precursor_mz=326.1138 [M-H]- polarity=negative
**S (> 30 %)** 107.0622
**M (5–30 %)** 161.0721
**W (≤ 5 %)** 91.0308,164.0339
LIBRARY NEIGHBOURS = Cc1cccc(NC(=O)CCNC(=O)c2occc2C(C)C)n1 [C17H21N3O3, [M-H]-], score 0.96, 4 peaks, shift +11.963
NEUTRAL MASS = 327.1219
FORMULA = C17H17N3O4
SMILES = C(CNC(=O)c1ccc2c(c1)OCO2)C(=O)Nc1cccc(C)n1
INSTRUMENT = Bruker timsTOF Pro 2
COLLISION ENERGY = 40 eV
CCS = 178.0
